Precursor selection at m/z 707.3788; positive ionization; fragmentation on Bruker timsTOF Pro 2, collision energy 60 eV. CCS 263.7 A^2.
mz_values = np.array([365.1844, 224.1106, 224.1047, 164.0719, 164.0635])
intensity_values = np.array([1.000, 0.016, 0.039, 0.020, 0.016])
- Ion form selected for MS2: [2M+Na]+
- What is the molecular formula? C20H26N2O3
- Write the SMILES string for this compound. c1c(CN(C)C(=O)NC(C)C2CCCO2)ccc2cc(OC)ccc12
